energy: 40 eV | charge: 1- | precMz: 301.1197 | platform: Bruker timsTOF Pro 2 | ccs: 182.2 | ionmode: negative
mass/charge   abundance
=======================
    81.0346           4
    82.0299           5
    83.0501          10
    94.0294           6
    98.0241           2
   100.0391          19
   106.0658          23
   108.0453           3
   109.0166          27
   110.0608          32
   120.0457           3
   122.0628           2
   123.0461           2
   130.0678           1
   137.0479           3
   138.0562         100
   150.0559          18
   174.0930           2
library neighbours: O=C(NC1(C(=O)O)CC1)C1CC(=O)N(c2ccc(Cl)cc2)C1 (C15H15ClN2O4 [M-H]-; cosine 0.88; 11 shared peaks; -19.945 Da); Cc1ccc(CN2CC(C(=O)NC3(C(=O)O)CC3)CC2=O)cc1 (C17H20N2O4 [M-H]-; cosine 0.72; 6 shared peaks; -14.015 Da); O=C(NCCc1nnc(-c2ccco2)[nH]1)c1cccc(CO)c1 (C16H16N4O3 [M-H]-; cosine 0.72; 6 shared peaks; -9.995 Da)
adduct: [M-H]-
neutral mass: 302.1267
formula: C16H18N2O4
fragments: 138.0562 C7H8NO2-, 110.0608 C6H8NO-, 109.0166 C5H3NO2-
smiles: Cc1ccc(N2CC(C(=O)NC3(C(=O)O)CC3)CC2=O)cc1
